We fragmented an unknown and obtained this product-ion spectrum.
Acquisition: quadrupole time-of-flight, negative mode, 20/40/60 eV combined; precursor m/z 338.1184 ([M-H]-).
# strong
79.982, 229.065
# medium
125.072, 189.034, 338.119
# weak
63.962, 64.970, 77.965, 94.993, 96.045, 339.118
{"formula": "C15H21N3O4S", "smiles": "Cc1ccc(C2CCCN2S(=O)(=O)NCc2c(C)noc2C)o1"}
